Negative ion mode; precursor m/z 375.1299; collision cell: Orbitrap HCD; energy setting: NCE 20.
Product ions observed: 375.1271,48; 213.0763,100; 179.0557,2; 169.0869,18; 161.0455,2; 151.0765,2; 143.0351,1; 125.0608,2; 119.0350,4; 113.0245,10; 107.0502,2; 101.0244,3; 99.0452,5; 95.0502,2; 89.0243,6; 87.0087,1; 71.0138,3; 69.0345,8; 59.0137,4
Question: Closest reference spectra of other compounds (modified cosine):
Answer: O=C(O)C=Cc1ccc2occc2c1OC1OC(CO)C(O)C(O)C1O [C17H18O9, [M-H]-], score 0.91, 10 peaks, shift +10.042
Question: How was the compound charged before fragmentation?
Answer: [M-H]-
Question: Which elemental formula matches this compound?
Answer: C16H24O10
Question: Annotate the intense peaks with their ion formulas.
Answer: 213.0763 C10H13O5-, 169.0869 C9H13O3-, 119.0350 C4H7O4-, 113.0245 C5H5O3-, 99.0452 C5H7O2-, 89.0243 C3H5O3-, 69.0345 C4H5O-, 59.0137 C2H3O2-
Question: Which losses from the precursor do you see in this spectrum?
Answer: C6H10O5 (an anhydrohexose) to 213.0763
Question: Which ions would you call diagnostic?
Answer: 113.0245 = hexuronic-acid or hexose ring fragment; 59.0137 = acetate or sugar cross-ring ion
Question: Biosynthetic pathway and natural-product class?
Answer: Terpenoids > Monoterpenoids
Question: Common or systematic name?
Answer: Loganic acid
Question: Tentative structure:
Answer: CC1C(O)CC2C(C(=O)O)=COC(OC3OC(CO)C(O)C(O)C3O)C21
Question: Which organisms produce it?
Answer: Strychnos lucida, Strychnos nux-vomica and 63 more
